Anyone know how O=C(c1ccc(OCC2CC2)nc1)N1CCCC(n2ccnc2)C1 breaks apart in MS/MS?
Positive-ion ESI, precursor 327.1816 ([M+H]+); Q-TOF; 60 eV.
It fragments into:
Mass	rel_int %
66.0340	4
84.0809	7
94.0291	39
122.0244	100
